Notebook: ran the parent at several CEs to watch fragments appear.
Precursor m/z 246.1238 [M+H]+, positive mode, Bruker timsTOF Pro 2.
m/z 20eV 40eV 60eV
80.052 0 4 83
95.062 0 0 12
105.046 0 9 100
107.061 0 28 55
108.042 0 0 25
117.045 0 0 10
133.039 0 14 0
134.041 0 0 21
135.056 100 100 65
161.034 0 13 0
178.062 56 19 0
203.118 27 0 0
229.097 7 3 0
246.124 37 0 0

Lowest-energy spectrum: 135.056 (C7H7N2O+) on top. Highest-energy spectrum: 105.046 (C6H5N2+) on top.
1. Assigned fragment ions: 203.118 C12H15N2O+, 178.062 C8H8N3O2+, 161.034 C8H5N2O2+, 135.056 C7H7N2O+, 133.039 C7H5N2O+, 117.045 C7H5N2+, 107.061 C6H7N2+, 105.046 C6H5N2+
2. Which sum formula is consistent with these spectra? C13H15N3O2
3. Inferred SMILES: NC(=O)c1ccc2c(c1)[nH]c(=O)n2C1CCCC1
